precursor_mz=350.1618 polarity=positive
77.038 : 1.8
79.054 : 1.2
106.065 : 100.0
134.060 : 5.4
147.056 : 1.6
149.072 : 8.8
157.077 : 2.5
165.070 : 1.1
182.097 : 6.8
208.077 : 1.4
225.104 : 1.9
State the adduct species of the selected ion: [M+H]+
From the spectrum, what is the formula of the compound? C19H19N5O2
Elemental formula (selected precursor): C19H20N5O2+
Label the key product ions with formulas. 149.072 C8H9N2O+; 134.060 C8H8NO+; 106.065 C7H8N+
What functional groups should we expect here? amide, urea, benzene ring, pyrazole
SMILES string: N(C(N)=O)c1ccc(CNC(=O)C(c2ccccc2)n2cccn2)cc1
Compound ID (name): N-{[4-(carbamoylamino)phenyl]methyl}-2-phenyl-2-(1H-pyrazol-1-yl)acetamide
Instrument: Bruker timsTOF Pro 2
Collision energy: 40 eV
Collision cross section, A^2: 178.6
